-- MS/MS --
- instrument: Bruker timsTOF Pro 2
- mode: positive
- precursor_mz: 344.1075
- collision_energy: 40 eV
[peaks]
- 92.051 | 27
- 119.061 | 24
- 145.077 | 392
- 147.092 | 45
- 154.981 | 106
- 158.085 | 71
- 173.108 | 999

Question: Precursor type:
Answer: [M+H]+
Question: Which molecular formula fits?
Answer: C17H17N3O3S
Question: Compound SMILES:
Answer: CCn1c(C(C)NC(=O)c2ccc(C(=O)O)s2)nc2ccccc21
